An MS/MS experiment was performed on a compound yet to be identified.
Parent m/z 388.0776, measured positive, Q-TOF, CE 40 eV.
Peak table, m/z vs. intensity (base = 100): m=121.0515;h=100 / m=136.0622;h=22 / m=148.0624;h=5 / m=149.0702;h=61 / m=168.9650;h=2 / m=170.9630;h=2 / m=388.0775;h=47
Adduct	[M+H]+
Formula	C17H18BrN5O
Name	N-{[4-(3-bromophenyl)oxan-4-yl]methyl}-[1,2,4]triazolo[4,3-b]pyridazin-6-amine
Smiles	Brc1cccc(C2(CNc3ccc4nncn4n3)CCOCC2)c1
